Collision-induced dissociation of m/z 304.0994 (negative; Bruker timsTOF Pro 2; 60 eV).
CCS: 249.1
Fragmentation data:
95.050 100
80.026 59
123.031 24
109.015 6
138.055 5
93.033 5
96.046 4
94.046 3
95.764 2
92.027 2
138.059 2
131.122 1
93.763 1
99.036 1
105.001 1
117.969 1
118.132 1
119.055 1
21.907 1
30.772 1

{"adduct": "[M-H]-", "formula": "C16H16FNO4", "smiles": "o1ccc(C(=O)NCC(C(=O)O)c2ccc(F)cc2)c1CC"}
